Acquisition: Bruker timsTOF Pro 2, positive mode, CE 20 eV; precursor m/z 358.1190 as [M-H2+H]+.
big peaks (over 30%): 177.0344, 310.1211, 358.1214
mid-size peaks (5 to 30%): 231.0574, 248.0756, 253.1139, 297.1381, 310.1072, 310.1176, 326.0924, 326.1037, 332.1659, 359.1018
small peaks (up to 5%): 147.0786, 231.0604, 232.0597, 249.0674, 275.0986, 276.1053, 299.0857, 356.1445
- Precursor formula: C18H17FN3O4+
- Neutral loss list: CH4O (methanol) to 326.0924
- Write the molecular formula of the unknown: C18H18FN3O4
- Substructure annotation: amide; methoxy; benzene ring; pyrrolidine; aryl fluoride
- What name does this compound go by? 2-[(2R,4R)-1-(6-fluoro-2H-chromene-3-carbonyl)-4-methoxypyrrolidin-2-yl]-5-methyl-1,3,4-oxadiazole
- 2D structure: c12ccc(F)cc1C=C(C(=O)N1CC(OC)CC1c1nnc(C)o1)CO2
